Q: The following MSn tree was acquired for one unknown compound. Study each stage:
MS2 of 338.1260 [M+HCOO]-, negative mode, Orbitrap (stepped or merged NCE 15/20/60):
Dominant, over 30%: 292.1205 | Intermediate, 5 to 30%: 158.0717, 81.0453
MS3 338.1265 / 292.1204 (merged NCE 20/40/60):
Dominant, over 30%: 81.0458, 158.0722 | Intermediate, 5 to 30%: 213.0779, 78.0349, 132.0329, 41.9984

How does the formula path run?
C17H16N5O3-, minus CH2O2 gives C16H14N5O-
{"formula": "C16H15N5O", "smiles": "Cc1nccn1-c1ccc(CNC(=O)c2cccnc2)cn1"}
